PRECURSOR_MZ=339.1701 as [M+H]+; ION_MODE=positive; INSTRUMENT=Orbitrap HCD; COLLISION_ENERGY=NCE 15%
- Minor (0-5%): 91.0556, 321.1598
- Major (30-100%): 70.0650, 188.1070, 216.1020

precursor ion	C20H23N2O3+
diagnostic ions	70.0650 = pyrrolinium (proline/pyrrolidine immonium)
formula	C20H22N2O3
groups	amide, phenol, benzene ring, pyrrolidine
smiles	Cc1ccc(NC(=O)C2CCCN2C(=O)Cc2ccccc2)c(O)c1
